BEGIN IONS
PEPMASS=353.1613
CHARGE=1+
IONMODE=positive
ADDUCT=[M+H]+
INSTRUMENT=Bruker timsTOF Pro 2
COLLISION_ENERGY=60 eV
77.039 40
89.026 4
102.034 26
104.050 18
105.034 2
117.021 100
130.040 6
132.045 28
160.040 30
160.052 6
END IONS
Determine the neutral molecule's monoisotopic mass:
352.1535
What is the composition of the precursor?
C19H21N4O3+
What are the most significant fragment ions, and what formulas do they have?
160.040 C9H6NO2+; 132.045 C8H6NO+; 104.050 C7H6N+; 102.034 C7H4N+; 77.039 C6H5+
Formula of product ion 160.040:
C9H6NO2+
What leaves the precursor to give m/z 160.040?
C10H15N3O
What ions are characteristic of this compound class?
105.034 = benzoyl; 77.039 = phenyl
Molecular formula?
C19H20N4O3
What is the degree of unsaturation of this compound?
12
Which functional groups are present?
amide; methoxy; nitrile; benzene ring; pyrrolidine
Predicted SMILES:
COc1cc(C(=O)N2CC3CCCC3(c3nnc(C)o3)C2)ccc1C#N
